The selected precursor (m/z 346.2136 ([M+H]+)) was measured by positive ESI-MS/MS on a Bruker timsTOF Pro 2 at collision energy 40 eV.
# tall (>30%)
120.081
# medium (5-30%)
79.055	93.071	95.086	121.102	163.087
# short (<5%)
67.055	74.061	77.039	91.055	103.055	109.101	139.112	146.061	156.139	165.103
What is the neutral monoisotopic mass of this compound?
345.2052
State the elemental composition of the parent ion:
C19H28N3O3+
Which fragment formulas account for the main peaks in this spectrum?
120.081 C8H10N+; 95.086 C7H11+; 93.071 C7H9+
Ion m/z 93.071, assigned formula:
C7H9+
What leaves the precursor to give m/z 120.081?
C11H18N2O3
Identify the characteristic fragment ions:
120.081 = phenylalanine immonium; 77.039 = phenyl
Best-fit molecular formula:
C19H27N3O3
Total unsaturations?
8
Substructure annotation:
amide; urea; benzene ring
Inferred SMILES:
NC(=O)NC(Cc1ccccc1)C(=O)NC1CCOC2(CCCC2)C1
